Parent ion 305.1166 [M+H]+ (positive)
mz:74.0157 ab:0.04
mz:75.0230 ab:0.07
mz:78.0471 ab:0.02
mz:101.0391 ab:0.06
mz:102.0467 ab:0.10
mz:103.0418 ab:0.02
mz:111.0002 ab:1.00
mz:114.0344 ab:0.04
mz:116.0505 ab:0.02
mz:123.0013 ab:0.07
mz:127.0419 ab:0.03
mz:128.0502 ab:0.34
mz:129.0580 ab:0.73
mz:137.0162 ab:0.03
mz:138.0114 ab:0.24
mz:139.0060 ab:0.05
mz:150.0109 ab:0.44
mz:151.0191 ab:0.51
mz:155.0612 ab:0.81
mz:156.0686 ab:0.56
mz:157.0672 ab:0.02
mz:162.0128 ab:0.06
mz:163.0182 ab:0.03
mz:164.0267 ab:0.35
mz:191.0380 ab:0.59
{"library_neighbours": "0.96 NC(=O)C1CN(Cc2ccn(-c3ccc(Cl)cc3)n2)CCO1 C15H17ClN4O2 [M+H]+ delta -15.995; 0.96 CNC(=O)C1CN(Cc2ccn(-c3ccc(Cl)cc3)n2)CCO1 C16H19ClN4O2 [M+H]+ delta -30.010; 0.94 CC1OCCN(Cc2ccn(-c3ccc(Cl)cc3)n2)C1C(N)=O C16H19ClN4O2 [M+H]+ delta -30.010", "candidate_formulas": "C15H17ClN4O (+0.8 ppm), C9H18F2N2O7 (+3.7 ppm), C13H21FN2OS2 (+4.6 ppm), C8H11F3N10 (-8.9 ppm); 53 CHNOPSFCl formulas within 10 ppm", "formula": "C15H17ClN4O", "smiles": "n1c(CN2CCNC(=O)CC2)ccn1-c1ccc(Cl)cc1", "instrument": "Bruker timsTOF Pro 2", "collision_energy": "60 eV", "ccs": "175.1"}
